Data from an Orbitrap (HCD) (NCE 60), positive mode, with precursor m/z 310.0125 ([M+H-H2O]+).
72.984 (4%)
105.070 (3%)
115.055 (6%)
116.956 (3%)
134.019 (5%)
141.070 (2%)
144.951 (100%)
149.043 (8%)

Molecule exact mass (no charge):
327.0154
So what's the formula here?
C14H14ClNO2S2
For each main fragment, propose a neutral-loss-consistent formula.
149.043 C9H9S+, 144.951 C5H2ClOS+, 134.019 C8H6S+
Enter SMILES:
O=C(NCC1(O)CCCc2sccc21)c1ccc(Cl)s1
